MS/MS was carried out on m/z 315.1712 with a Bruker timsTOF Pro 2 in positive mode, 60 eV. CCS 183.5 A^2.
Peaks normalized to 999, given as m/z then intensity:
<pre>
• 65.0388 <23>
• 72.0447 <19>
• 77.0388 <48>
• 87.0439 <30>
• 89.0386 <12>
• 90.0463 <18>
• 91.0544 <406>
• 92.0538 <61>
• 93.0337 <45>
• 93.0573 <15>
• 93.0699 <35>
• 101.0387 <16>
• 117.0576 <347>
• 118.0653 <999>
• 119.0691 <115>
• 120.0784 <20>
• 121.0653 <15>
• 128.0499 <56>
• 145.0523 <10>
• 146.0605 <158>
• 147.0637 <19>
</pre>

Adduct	[M+H]+
Formula	C18H22N2O3
Smiles	COC(=O)C1C2CCC(C2)C1NC(=O)C1CC1c1cccnc1
Name	methyl 3-[2-(pyridin-3-yl)cyclopropaneamido]bicyclo[2.2.1]heptane-2-carboxylate
